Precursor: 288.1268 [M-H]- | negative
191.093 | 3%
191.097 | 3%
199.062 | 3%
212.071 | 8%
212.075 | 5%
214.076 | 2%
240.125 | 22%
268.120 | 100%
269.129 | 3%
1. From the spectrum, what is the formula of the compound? C14H16FN5O
2. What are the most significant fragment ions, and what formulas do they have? 268.120 C14H14N5O-; 240.125 C13H14N5-; 212.071 C11H8N4O-
3. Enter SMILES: Cc1nc(C2CCCCN2C(=O)c2ccncc2F)n[nH]1
4. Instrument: Bruker timsTOF Pro 2
5. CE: 20 eV
6. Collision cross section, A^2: 166.8
